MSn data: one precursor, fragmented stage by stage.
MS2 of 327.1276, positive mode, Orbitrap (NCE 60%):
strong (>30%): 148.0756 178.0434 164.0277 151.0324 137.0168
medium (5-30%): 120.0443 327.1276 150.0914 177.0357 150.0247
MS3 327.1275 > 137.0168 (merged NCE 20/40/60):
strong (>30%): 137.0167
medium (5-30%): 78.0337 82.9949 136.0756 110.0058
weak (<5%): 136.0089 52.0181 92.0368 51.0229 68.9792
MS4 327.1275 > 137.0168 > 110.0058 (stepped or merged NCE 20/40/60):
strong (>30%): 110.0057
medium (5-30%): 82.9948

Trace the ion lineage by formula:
C17H19N4OS+ -(C11H14N2O)-> C6H5N2S+ -(CHN)-> C5H4NS+
{"adduct": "[M+H]+", "formula": "C17H18N4OS", "smiles": "c12cnccc1sc(N1CCN(c3cccc(OC)c3)CC1)n2", "name": "1-(3-methoxyphenyl)-4-{[1,3]thiazolo[4,5-c]pyridin-2-yl}piperazine"}
